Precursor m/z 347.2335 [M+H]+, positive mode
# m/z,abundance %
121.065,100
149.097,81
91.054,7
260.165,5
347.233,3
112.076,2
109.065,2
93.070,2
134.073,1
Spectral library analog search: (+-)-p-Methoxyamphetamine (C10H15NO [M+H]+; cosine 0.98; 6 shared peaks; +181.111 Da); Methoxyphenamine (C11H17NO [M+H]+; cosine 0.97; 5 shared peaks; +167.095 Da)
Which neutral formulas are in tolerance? C17H31FN2O4 (-1.6 ppm), C20H30N2O3 (+1.7 ppm), C17H34N2O3S (-8.1 ppm), C18H29F3N2O (+8.7 ppm), C17H31F5O (-9.5 ppm); 20 CHNOPSFCl formulas within 10 ppm
Provide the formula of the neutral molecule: C20H30N2O3
Annotated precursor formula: C20H31N2O3+
What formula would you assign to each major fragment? 149.097 C10H13O+; 121.065 C8H9O+; 91.054 C7H7+
Any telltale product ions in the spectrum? 91.054 = benzyl/tropylium
Determine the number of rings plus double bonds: 7
Functional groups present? amide; methoxy; tertiary amine; benzene ring; piperidine; morpholine
Structure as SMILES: COc1ccc(C(C)CN2CCC(C(=O)N3CCOCC3)CC2)cc1
Instrument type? Bruker timsTOF Pro 2
Energy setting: 40 eV
Collision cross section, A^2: 181.5
